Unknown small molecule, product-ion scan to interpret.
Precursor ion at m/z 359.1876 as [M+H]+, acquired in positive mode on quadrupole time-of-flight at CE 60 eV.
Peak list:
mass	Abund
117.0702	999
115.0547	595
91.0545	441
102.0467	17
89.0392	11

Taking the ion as [M+H]+, the neutral mass is 359.1876 - 1.0073 = 358.1803 Da.
Taking C22H22N4O from the 57 candidates at 10 ppm (+2.7 ppm error, RDBE 14).
So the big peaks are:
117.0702 C9H9+, loss of C13H14N4O
115.0547 C9H7+, loss of C13H16N4O
91.0545 C7H7+, loss of C15H16N4O; benzyl/tropylium
Substructure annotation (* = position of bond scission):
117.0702 *Cc1ccc(C=C)cc1
115.0547 *Cc1ccc(C=C)cc1
91.0545 *Cc1ccc(*)cc1
Answer: C22H22N4O, C=Cc1ccc(Cn2c(=O)n3nc(CCCC)nc3c3ccccc32)cc1
